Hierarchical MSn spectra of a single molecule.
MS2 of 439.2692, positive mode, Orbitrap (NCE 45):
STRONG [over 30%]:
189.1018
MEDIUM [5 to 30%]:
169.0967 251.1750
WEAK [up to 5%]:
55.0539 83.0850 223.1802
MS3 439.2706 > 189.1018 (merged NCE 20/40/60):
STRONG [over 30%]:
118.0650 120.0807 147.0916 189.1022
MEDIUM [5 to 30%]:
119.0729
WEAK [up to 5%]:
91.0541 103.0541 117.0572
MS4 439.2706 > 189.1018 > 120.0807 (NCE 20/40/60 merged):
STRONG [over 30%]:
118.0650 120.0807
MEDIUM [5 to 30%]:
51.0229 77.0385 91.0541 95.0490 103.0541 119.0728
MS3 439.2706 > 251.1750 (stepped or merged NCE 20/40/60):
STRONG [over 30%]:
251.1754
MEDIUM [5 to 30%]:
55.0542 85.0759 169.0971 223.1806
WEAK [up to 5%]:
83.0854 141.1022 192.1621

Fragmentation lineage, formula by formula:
C25H35N4O3+ -(C14H22N2O2)-> C11H13N2O+ -(C3H3NO)-> C8H10N+
C25H35N4O3+ -(C11H12N2O)-> C14H23N2O2+
Which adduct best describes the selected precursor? [M+H]+. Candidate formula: C25H34N4O3. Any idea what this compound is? 1-(1-ACETYL-2,3-DIHYDRO-1H-INDOL-5-YL)-4-(4-CYCLOHEXYLPIPERAZINE-1-CARBONYL)PYRROLIDIN-2-ONE. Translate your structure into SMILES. CC(=O)N1CCc2cc(N3CC(C(=O)N4CCN(C5CCCCC5)CC4)CC3=O)ccc21.
